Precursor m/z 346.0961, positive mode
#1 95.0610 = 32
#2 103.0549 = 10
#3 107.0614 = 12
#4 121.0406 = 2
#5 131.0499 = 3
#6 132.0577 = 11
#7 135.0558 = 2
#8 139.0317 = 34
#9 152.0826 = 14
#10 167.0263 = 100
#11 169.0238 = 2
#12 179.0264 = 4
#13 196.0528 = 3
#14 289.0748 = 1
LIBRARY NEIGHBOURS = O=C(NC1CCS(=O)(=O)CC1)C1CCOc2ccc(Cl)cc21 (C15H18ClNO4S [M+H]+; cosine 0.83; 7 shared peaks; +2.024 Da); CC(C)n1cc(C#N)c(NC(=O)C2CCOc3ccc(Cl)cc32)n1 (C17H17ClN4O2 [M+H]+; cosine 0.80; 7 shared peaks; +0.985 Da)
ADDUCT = [M+H]+
NEUTRAL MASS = 345.0880
CANDIDATE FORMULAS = C17H16ClN3O3 (+2.3 ppm), C9H20ClN5O5S (+4.2 ppm), C13H20ClF3NO2P (+4.6 ppm); 84 CHNOPSFCl formulas within 10 ppm
FORMULA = C17H16ClN3O3
PRECURSOR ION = C17H17ClN3O3+
FRAGMENTS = 167.0263 C9H8ClO+; 152.0826 C7H10N3O+; 139.0317 C8H8Cl+; 103.0549 C8H7+; 95.0610 C5H7N2+
GROUPS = amide, benzene ring, pyridine, aryl chloride
SMILES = O=C(CNC(=O)C1CCOc2ccc(Cl)cc21)Nc1cccnc1
INSTRUMENT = Bruker timsTOF Pro 2
COLLISION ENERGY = 40 eV
CCS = 175.2
